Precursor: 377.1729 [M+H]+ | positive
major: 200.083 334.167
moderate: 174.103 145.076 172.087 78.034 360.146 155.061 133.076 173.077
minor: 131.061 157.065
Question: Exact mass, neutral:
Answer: 376.1648
Question: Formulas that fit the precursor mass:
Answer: C20H20N6O2 (+2.3 ppm), C9H26ClFN10OS (-7.5 ppm), C14H25ClN6O4 (+8.1 ppm), C14H25FN6O3S (-9.7 ppm); 95 CHNOPSFCl formulas within 10 ppm
Question: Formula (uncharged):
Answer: C20H20N6O2
Question: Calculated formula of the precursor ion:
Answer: C20H21N6O2+
Question: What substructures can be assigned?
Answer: amide, urea, benzene ring, pyridine, pyrazole
Question: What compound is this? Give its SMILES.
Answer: CCc1c(C(=O)Nc2ccc3c(c2)N(C(N)=O)CC3)cnn1-c1ccccn1
Question: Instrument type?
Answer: Bruker timsTOF Pro 2
Question: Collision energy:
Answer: stepped 20/40/60 eV
Question: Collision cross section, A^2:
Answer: 184.3
